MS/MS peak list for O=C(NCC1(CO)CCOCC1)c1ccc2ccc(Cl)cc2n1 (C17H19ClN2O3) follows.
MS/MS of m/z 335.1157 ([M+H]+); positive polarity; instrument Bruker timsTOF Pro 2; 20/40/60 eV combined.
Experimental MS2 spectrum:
|m/z|rel_int|
|:---|:---|
|81.0703|2|
|111.0809|4|
|126.0344|3|
|127.0420|6|
|128.1077|7|
|162.0108|100|
|180.0219|5|
|189.0223|2|
|190.0059|8|
|207.0328|9|
|208.0162|3|
|219.0326|10|
|317.1056|42|
|335.1161|64|
CCS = 181.5
